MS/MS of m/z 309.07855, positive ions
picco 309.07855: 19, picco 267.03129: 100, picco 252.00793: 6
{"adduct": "[M+H]+", "formula": "C15H16O5S", "precursor_ion": "C15H17O5S+", "fragments": "267.03129 C12H11O5S+; 252.00793 C11H8O5S+", "neutral_losses": "C3H6 (propene) to 267.03129", "class": "Organoheterocyclic compounds > Isothiochromenes", "smiles": "COc1ccc2cc(C(=O)OC(C)C)sc(=O)c2c1OC", "instrument": "Orbitrap ID-X", "collision_energy": "NCE 20%"}
